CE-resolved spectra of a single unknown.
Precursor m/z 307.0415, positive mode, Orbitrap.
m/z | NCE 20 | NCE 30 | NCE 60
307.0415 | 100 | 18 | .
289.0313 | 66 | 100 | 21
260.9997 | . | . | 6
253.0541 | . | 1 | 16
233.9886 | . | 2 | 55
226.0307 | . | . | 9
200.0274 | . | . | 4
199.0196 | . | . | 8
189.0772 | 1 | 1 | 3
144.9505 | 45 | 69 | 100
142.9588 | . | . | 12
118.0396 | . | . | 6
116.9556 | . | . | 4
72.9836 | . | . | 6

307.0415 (C13H12ClN4OS+) dominates at low energy and 144.9505 (C5H2ClOS+) at high energy.
adduct	[M+H]+
fragments	289.0313 C13H10ClN4S+; 253.0541 C13H9N4S+; 144.9505 C5H2ClOS+; 142.9588 C5H2ClNS+
formula	C13H11ClN4OS
name	5-CHLORO-N-{2-ETHYL-[1,2,4]TRIAZOLO[1,5-A]PYRIDIN-8-YL}THIOPHENE-2-CARBOXAMIDE
smiles	CCc1nc2c(NC(=O)c3ccc(Cl)s3)cccn2n1
